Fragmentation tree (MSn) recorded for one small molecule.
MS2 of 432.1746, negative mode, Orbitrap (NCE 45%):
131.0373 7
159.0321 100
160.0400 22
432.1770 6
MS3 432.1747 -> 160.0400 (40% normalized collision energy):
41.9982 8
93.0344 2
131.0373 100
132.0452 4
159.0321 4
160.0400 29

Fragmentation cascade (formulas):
C25H26N3O2S- -(C16H20N2S)-> C9H6NO2-
Precursor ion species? [M-H]-. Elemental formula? C25H27N3O2S. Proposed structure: O=c1ccc2ccc(OCCCCN3CCN(c4cccc5sccc45)CC3)cc2[nH]1. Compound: Brexpiprazole.
